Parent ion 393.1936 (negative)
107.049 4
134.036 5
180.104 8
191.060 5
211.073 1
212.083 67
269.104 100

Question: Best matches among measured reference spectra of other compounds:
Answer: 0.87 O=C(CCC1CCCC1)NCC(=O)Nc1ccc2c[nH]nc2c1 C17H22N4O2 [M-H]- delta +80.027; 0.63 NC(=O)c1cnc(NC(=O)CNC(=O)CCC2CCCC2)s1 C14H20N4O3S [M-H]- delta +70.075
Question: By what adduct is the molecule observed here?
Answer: [M-H]-
Question: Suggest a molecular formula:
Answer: C22H26N4O3
Question: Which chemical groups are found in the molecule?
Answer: amide, benzene ring, pyridine
Question: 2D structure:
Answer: O=C(CCC1CCCC1)NCC(=O)Nc1ccc(NC(=O)c2ccccc2)nc1
Question: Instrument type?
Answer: Bruker timsTOF Pro 2
Question: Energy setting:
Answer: 40 eV
Question: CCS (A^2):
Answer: 214.5
